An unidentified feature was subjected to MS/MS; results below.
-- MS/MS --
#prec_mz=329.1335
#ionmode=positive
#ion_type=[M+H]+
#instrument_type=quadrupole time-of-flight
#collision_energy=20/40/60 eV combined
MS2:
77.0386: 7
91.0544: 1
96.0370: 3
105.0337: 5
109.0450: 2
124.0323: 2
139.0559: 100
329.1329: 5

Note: [M+H]+ assumed; M = 329.1335 - 1.0073 = 328.1262 Da.
Of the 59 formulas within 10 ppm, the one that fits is C15H21FN2O3S (+1.6 ppm, RDBE 6).
With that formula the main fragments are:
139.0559 C8H8FO+, loss of C7H14N2O2S
105.0337 C7H5O+, loss of C8H17FN2O2S
96.0370 C6H5F+, loss of C9H17N2O3S
77.0386 C6H5+, loss of C9H17FN2O3S; phenyl
Fragment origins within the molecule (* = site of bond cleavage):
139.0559 *Cc1ccc(OC)c(F)c1
105.0337 *c1ccc(OC)c(*)c1
96.0370 *c1ccc(*)c(F)c1
Matched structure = N-cyclopropyl-1-[(3-fluoro-4-methoxyphenyl)methyl]pyrrolidine-3-sulfonamide, C15H21FN2O3S, C1C(S(=O)(=O)NC2CC2)CCN1Cc1ccc(OC)c(F)c1
